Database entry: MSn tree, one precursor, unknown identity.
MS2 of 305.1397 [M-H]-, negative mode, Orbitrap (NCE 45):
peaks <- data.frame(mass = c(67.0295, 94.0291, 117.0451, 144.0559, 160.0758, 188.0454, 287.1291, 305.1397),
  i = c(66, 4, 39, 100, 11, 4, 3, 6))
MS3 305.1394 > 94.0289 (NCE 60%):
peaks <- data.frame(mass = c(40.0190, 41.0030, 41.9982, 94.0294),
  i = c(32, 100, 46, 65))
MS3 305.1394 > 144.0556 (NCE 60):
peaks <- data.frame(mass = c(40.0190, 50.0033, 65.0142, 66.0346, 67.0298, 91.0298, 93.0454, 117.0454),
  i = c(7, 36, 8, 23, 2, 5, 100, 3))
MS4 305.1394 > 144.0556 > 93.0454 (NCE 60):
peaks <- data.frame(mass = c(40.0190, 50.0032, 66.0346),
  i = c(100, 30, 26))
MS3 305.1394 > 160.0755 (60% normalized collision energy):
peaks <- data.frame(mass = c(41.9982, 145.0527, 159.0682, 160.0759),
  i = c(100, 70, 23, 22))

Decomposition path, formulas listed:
C18H17N4O- -(C10H9O)-> C8H8N4-
{"formula": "C18H18N4O", "smiles": "Cc1cc(C)c(NC(=O)c2ccc(-n3cccn3)nc2)c(C)c1"}
